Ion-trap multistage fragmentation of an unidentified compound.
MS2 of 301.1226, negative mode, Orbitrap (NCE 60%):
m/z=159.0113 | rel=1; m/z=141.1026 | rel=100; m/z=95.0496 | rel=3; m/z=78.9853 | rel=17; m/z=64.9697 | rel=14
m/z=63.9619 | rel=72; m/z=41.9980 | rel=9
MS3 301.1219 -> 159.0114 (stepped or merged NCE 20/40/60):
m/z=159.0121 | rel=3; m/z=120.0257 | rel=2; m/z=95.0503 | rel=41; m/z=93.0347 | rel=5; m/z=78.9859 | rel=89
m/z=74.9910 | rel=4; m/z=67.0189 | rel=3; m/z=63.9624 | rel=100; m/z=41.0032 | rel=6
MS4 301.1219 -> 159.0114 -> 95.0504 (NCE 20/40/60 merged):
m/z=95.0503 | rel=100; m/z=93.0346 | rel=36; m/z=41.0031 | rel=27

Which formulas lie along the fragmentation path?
C13H21N2O4S- -(C7H14N2O)-> C6H7O3S- -(O2S)-> C6H7O-
{"adduct": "[M-H]-", "formula": "C13H22N2O4S", "smiles": "O=C(CC1CCS(=O)(=O)C1)NNC(=O)C1CCCCC1"}
